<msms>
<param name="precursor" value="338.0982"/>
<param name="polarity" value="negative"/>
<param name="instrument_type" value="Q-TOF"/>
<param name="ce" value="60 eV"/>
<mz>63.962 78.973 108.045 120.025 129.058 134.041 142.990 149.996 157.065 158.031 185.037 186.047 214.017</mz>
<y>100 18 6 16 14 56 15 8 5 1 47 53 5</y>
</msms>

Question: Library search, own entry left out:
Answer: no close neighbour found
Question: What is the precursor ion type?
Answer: [M-H]-
Question: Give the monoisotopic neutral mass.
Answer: 339.1053
Question: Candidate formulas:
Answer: C15H18FN3O3S (+0.5 ppm), C20H15F2NO2 (-4.7 ppm), C19H18NO3P (+9.0 ppm), C11H19F5NO3P (+9.5 ppm); 71 CHNOPSFCl formulas within 10 ppm
Question: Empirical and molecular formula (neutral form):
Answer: C15H18FN3O3S
Question: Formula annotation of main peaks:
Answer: 134.041 C8H5FN-, 78.973 HNO2S-, 63.962 O2S-
Question: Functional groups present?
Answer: lactam, nitrile, sulfonamide, benzene ring, aryl fluoride
Question: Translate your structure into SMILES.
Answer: CC1(C)NC(=O)CCC1NS(=O)(=O)Cc1ccc(F)cc1C#N
